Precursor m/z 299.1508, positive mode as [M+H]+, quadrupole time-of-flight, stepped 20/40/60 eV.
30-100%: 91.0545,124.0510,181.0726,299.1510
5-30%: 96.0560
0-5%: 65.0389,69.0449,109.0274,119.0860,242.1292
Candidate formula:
C16H18N4O2
Canonical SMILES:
Cn1c(=O)c2c(ncn2CCCc2ccccc2)n(C)c1=O
